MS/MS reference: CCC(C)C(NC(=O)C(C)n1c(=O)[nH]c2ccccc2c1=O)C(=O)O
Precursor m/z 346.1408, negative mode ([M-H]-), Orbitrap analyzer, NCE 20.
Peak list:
intense [over 30%]	130.087, 215.046, 214.062
moderate [5 to 30%]	171.056, 346.141, 284.141
faint [up to 5%]	328.129
